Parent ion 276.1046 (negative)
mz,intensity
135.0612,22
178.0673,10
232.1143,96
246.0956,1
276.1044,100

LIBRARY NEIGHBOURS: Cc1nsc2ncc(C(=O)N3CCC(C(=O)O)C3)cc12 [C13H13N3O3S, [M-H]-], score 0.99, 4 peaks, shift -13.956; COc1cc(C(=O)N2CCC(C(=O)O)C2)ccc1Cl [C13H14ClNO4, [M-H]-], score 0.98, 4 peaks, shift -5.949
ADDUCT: [M-H]-
FORMULA: C15H16FNO3
SMILES: O=C(O)C1CCN(C(=O)C2CC2c2cccc(F)c2)C1
INSTRUMENT: Bruker timsTOF Pro 2
COLLISION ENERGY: 20 eV
CCS: 178.8
